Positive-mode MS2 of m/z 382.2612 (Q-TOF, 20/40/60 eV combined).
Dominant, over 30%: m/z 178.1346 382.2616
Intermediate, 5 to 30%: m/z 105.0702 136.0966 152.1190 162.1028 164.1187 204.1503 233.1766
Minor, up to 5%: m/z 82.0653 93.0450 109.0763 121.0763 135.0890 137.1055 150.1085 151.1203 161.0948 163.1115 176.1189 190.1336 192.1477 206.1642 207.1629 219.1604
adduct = [M+H]+
formula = C22H31N5O
smiles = Cc1ccc(CNC(=O)CN2CCN(c3cc(C)nc(C(C)C)n3)CC2)cc1
